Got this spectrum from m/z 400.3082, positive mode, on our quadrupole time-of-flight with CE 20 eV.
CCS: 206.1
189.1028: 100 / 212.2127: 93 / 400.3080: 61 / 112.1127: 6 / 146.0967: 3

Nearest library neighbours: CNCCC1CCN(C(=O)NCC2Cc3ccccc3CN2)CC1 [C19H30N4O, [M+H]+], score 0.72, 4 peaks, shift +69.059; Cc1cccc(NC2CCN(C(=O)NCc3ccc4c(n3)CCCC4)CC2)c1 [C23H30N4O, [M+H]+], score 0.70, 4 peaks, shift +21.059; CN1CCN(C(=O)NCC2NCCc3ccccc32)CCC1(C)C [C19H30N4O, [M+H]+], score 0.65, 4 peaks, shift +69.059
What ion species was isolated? [M+H]+
Neutral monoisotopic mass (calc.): 399.2998
Candidate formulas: C23H37N5O (+2.8 ppm), C20H41N5OS (-5.7 ppm), C22H41NO5 (+6.1 ppm); 13 CHNOPSFCl formulas within 10 ppm
Neutral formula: C23H37N5O
Annotated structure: CN1CCN(CC2(C)CCN(C(=O)NCc3ccc4c(n3)CCCC4)CC2)CC1
